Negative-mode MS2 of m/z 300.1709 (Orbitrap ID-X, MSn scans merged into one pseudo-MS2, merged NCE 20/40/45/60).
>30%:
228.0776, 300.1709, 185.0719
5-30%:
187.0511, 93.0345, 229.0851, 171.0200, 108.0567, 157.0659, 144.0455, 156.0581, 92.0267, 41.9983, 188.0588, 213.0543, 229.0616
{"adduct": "[M-H]-", "formula": "C17H23N3O2", "name": "N-(1,3-dimethyl-1H-pyrazol-5-yl)-4-(pentyloxy)benzamide", "smiles": "CCCCCOc1ccc(C(=O)Nc2cc(C)nn2C)cc1"}
